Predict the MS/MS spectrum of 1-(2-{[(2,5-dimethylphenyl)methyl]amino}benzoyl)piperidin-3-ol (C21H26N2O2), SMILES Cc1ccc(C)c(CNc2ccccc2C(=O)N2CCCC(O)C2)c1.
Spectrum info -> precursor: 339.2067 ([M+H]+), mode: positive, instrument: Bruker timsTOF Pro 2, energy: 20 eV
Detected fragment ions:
119.0859:999 238.1229:856 339.2069:207 84.0810:57 128.0715:33 221.1280:24
CCS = 180.4
